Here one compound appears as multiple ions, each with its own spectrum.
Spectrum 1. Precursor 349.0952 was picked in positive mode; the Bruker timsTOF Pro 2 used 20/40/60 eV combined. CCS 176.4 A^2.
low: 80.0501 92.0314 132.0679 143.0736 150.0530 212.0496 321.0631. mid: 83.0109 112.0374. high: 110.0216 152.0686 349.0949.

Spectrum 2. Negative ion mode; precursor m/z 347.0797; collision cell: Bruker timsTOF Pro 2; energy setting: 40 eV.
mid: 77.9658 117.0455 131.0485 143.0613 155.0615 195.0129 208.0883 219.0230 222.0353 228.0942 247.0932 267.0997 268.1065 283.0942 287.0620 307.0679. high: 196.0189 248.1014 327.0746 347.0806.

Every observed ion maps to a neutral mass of 348.0879 from 349.0952 as [M+H]+, 348.0870 from 347.0797 as [M-H]-.
Question: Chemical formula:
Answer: C13H15F3N4O2S
Question: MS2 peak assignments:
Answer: from the [M-H]- precursor, 327.0746 C13H13F2N4O2S-; 267.0997 C13H12F3N3-; 228.0942 C13H11FN3-; 196.0189 C7H6N3O2S-; 117.0455 C7H5N2-
Question: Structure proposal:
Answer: N#Cc1cc(S(N)(=O)=O)ccc1NC1CCN(CC(F)(F)F)C1
